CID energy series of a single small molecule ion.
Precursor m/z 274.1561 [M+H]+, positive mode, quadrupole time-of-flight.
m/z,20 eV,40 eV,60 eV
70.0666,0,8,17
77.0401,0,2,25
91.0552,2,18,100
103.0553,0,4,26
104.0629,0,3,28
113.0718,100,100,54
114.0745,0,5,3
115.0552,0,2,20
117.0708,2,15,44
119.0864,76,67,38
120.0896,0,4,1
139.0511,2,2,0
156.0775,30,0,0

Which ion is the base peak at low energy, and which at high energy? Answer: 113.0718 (C5H9N2O+) and 91.0552 (C7H7+), respectively.
- Candidate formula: C15H19N3O2
- Tentative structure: Cc1ccccc1C(C)NC(=O)Nc1nc(C)c(C)o1
- Name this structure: 3-(4,5-dimethyl-1,3-oxazol-2-yl)-1-[1-(2-methylphenyl)ethyl]urea
